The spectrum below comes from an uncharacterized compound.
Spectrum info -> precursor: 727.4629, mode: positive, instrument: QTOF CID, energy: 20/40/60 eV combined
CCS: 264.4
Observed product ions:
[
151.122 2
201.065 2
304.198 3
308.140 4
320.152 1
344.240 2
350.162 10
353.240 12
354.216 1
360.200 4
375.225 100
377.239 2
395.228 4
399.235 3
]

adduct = [2M+Na]+
formula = C19H32N2O4
name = N-(4-{2,6-dioxa-9-azaspiro[4.5]decane-9-carbonyl}cyclohexyl)-2,2-dimethylpropanamide
smiles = CC(C)(C)C(=O)NC1CCC(C(=O)N2CCOC3(CCOC3)C2)CC1
